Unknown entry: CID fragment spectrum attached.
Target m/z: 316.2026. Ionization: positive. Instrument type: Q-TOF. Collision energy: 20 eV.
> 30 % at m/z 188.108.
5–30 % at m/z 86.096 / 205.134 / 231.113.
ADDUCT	[M+H]+
PRECURSOR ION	C18H26N3O2+
FORMULA	C18H25N3O2
RDBE	8
SMILES	O=C(NCC1CCC1)NC(CN1CCCC1=O)c1ccccc1
